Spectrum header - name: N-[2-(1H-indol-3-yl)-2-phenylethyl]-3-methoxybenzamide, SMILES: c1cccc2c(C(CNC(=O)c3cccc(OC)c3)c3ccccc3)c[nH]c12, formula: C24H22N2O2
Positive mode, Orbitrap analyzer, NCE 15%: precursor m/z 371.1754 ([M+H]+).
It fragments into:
220.112|100 C16H14N+
254.118|83 C16H16NO2+
135.044|31 C8H7O2+
371.176|6 C24H23N2O2+
